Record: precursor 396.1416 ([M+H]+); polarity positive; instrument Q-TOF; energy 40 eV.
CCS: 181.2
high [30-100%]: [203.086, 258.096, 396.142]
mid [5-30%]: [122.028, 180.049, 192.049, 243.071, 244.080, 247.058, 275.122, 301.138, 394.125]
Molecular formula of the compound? C18H25N3O3S2. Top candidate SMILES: COc1ccccc1-c1csc(C2CCN(CCNS(C)(=O)=O)CC2)n1.
